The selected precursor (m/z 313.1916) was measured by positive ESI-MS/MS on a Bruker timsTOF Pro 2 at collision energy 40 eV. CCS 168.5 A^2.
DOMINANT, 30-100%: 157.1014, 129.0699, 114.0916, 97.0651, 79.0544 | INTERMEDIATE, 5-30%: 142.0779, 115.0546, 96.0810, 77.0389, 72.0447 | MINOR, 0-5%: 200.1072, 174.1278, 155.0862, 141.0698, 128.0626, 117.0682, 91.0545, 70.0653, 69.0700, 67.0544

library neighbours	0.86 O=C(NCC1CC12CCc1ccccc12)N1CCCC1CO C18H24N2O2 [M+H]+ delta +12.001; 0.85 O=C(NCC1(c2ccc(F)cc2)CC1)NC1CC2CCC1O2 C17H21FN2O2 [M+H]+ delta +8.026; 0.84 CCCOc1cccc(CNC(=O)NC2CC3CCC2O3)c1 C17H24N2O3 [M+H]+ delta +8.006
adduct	[M+H]+
formula	C19H24N2O2
precursor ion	C19H25N2O2+
groups	urea, benzene ring
smiles	O=C(NCC1CC12CCc1ccccc12)NC1CC2CCC1O2
